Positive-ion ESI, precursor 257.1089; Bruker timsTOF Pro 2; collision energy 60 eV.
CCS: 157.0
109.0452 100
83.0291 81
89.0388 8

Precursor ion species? [M+H]+
Exact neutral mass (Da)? 256.1012
Candidate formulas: C17H17Cl (-1.0 ppm), C15H13FN2O (+1.7 ppm), C7H20N4O2S2 (-4.5 ppm); 20 CHNOPSFCl formulas within 10 ppm
Which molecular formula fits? C15H13FN2O
Best-matching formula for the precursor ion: C15H14FN2O+
Top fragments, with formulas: 109.0452 C7H6F+, 89.0388 C7H5+
Which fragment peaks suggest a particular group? 109.0452 = fluorobenzyl
Resolved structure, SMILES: Cc1cc(C)c(C#N)c(=O)n1Cc1cccc(F)c1
Which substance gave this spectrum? 1-[(3-fluorophenyl)methyl]-4,6-dimethyl-2-oxo-1,2-dihydropyridine-3-carbonitrile
